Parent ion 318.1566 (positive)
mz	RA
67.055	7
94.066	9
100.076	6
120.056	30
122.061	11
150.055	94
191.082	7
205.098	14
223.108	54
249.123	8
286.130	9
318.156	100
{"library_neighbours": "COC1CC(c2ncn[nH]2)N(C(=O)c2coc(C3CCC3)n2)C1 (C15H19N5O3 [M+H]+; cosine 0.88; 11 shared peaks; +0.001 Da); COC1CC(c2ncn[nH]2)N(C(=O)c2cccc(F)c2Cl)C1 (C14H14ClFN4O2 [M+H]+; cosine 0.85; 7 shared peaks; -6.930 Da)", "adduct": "[M+H]+", "formula": "C15H19N5O3", "precursor_ion": "C15H20N5O3+", "fragments": "223.108 C11H15N2O3+, 205.098 C11H13N2O2+, 150.055 C8H8NO2+, 122.061 C7H8NO+, 120.056 C6H6N3+", "groups": "amide; methoxy; pyrrolidine", "smiles": "COC1CC(c2ncn[nH]2)N(C(=O)c2coc(CC3CC3)n2)C1", "instrument": "Bruker timsTOF Pro 2", "collision_energy": "20/40/60 eV combined", "ccs": "175.1"}
